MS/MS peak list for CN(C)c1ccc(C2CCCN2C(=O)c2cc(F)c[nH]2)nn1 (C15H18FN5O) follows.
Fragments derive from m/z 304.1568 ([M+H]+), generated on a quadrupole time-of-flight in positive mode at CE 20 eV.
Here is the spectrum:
mz = np.array([193.1455, 304.1575, 176.1189, 219.1245])
int = np.array([100, 71, 33, 10])
label = ["", "C15H19FN5O+", "", "C11H15N4O+"]
